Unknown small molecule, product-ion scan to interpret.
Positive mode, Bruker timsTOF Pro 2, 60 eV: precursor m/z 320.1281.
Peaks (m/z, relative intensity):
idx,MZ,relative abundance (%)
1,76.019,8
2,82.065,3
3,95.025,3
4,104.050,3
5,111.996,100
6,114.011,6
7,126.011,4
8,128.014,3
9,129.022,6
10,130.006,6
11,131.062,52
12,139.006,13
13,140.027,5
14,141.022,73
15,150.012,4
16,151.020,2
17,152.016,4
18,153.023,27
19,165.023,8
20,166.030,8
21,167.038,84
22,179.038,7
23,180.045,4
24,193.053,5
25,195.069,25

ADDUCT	[M+H]+
FORMULA	C15H18ClN5O
SMILES	CNC(=O)c1ccn(C2CCCN(c3ccc(Cl)cn3)C2)n1
